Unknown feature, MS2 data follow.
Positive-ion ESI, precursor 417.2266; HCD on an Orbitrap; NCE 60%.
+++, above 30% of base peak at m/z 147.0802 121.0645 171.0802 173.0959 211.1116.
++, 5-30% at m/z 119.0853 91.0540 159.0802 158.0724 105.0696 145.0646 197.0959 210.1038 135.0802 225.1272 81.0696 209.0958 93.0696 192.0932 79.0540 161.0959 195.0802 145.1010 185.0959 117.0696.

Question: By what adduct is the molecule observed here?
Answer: [M+H]+
Question: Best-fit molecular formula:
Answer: C24H32O6
Question: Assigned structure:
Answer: CC1(C)OC2CC3C4CCC5=CC(=O)C=CC5(C)C4C(O)CC3(C)C2(C(=O)CO)O1
Question: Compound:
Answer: Desonide
